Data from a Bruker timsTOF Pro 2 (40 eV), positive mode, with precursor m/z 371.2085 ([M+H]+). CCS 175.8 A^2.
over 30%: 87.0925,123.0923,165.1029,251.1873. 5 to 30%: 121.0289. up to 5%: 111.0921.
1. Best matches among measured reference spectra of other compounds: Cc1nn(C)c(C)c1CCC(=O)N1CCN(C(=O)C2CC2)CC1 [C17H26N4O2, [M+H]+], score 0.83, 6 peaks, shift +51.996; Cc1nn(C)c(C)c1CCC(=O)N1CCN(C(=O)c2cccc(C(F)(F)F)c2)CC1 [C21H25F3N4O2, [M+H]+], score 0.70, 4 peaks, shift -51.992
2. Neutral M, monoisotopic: 370.2005
3. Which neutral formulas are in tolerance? C13H26N10OS (+0.1 ppm), C20H26N4O3 (+2.0 ppm), C14H28F2N4O5 (-4.2 ppm); 57 CHNOPSFCl formulas within 10 ppm
4. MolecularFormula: C20H26N4O3
5. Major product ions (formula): 251.1873 C13H23N4O+, 165.1029 C9H13N2O+, 123.0923 C7H11N2+, 121.0289 C7H5O2+, 87.0925 C4H11N2+
6. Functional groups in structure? amide; phenol; benzene ring; piperazine; pyrazole
7. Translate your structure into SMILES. Cc1nn(C)c(C)c1CCC(=O)N1CCN(C(=O)c2ccccc2O)CC1
